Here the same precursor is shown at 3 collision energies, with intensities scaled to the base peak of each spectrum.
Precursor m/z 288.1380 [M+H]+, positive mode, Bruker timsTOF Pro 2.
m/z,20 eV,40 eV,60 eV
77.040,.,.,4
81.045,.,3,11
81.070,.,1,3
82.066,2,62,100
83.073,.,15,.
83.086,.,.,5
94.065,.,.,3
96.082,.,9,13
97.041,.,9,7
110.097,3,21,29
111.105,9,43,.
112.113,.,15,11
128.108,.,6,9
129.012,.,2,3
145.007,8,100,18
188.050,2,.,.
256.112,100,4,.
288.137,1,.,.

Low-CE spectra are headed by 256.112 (C11H18N3O2S+); high-CE spectra are headed by 82.066 (C5H8N+).
Main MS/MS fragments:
256.112 C11H18N3O2S+, 145.007 C4H5N2O2S+, 112.113 C7H14N+, 111.105 C7H13N+, 110.097 C7H12N+, 96.082 C6H10N+, 83.073 C5H9N+, 82.066 C5H8N+
State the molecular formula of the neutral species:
C12H21N3O3S
Structure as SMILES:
COCC1CCCN(S(=O)(=O)c2cnn(C)c2)CC1
